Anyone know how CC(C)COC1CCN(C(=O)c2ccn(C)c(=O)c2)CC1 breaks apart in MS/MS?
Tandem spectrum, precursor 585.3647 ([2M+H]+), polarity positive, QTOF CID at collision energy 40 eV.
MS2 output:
136.0399 5
177.0664 9
219.1132 17
293.1866 100
CCS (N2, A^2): 258.3
